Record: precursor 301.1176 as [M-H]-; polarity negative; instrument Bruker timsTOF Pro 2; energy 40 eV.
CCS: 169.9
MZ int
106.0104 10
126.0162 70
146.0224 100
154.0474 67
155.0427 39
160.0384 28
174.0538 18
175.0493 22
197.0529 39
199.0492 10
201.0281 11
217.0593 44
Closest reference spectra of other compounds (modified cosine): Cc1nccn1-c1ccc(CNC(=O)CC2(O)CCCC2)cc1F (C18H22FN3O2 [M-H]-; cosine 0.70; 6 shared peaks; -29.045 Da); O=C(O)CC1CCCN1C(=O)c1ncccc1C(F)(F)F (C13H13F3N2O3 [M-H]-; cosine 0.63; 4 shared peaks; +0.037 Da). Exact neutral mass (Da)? 302.1242. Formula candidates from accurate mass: C14H17F3N2O2 (+2.2 ppm), C16H18N2O4 (-5.9 ppm), C16H24ClFS (-7.5 ppm); 38 CHNOPSFCl formulas within 10 ppm. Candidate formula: C14H17F3N2O2. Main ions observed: 217.0593 C9H8F3N2O-; 197.0529 C9H7F2N2O-; 155.0427 C7H5F2N2-; 146.0224 C6H3F3N-; 126.0162 C6H2F2N-. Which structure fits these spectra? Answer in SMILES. O=C(CC1(O)CCCC1)NCc1cccc(C(F)(F)F)n1.
